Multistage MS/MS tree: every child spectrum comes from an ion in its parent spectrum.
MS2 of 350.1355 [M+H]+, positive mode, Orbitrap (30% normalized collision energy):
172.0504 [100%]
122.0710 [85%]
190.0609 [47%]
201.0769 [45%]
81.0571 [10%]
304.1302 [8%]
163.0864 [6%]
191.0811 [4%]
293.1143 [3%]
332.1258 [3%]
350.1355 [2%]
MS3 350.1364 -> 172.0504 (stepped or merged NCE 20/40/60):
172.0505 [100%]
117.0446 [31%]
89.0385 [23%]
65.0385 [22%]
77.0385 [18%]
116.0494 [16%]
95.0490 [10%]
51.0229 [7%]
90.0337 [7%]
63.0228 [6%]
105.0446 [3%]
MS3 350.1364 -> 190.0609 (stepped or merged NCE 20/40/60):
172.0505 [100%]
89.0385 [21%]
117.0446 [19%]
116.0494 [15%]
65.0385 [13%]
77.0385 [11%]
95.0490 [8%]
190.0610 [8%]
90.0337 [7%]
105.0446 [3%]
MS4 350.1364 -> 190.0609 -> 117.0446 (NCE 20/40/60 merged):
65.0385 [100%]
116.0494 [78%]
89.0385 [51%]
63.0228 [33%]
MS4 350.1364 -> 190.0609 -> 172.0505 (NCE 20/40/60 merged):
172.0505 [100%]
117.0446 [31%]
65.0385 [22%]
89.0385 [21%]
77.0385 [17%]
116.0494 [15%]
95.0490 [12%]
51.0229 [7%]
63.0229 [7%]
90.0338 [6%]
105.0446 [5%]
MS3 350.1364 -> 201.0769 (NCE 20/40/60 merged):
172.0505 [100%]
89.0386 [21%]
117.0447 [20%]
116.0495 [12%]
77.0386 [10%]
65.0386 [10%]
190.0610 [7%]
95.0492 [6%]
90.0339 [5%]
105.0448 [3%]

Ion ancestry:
C17H16N7O2+ -(C8H10N4O)-> C9H6N3O+
C17H16N7O2+ -(C8H8N4)-> C9H8N3O2+ -(H2O)-> C9H6N3O+
C17H16N7O2+ -(C7H7N3O)-> C10H9N4O+
Which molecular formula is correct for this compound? C17H15N7O2. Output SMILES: Cn1cccc1-c1noc(CNC(=O)c2cnn(-c3ccccc3)n2)n1.
